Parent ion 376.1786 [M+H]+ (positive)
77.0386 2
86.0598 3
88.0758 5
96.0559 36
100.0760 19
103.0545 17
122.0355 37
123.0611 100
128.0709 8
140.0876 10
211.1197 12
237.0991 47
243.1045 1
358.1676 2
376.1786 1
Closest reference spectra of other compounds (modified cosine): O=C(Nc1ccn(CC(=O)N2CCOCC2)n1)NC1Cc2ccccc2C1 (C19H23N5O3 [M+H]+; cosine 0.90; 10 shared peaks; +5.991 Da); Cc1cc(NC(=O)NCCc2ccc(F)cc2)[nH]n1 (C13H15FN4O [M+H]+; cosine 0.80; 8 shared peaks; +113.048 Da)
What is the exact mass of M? 375.1707
What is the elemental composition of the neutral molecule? C18H22FN5O3
What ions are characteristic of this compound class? 100.0760 = methylene-morpholinium; 77.0386 = phenyl
Output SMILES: O=C(NCCc1cccc(F)c1)Nc1ccn(CC(=O)N2CCOCC2)n1
Name: 1-[2-(3-fluorophenyl)ethyl]-3-{1-[2-(morpholin-4-yl)-2-oxoethyl]-1H-pyrazol-3-yl}urea
Instrument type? Bruker timsTOF Pro 2
Which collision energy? 40 eV
CCS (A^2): 193.1
